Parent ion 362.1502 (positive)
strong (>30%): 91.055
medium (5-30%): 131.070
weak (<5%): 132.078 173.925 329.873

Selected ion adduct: [M+H]+. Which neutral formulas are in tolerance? C21H19N3O3 (+0.8 ppm), C18H23ClF3NO (+2.5 ppm), C12H25ClFN3O6 (+3.7 ppm); 80 CHNOPSFCl formulas within 10 ppm. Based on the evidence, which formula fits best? C21H19N3O3. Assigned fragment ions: 91.055 C7H7+. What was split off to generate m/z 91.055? C14H13N3O3. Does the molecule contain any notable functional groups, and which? carboxylic acid, amide, benzene ring, pyrazole. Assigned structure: O=C(O)C1Cc2ccccc2CN1C(=O)c1cnn(Cc2ccccc2)c1. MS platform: Bruker timsTOF Pro 2. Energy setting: 60 eV. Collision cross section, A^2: 259.0.
